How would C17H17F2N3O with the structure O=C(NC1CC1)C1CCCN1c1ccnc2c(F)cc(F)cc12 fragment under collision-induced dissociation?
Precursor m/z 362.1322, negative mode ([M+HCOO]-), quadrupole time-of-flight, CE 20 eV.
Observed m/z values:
Small [up to 5%]	288.0962 [C15H12F2N3O-], 259.0714 [C14H9F2N2O-], 205.0585 [C11H7F2N2-], 164.0306 [C9H4F2N-]
Large [over 30%]	316.1260 [C17H16F2N3O-], 233.0893 [C13H11F2N2-]
CCS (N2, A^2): 183.2
